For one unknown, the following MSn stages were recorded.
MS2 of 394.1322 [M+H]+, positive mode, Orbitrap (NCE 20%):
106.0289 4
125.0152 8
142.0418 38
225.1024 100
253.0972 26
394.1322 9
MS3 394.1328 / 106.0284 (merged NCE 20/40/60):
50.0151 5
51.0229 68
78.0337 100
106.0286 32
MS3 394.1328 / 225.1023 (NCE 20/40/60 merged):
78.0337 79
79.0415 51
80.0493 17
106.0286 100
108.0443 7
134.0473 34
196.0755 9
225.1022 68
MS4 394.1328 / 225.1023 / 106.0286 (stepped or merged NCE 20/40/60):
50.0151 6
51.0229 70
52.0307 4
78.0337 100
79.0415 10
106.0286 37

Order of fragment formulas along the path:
C22H21ClN3O2+, minus C16H17ClN2O gives C6H4NO+
C22H21ClN3O2+, minus C8H8ClNO gives C14H13N2O+, minus C8H9N gives C6H4NO+
1. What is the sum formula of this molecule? C22H20ClN3O2
2. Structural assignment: O=C(NC(Cc1ccccc1)C(=O)NCc1ccccc1Cl)c1cccnc1
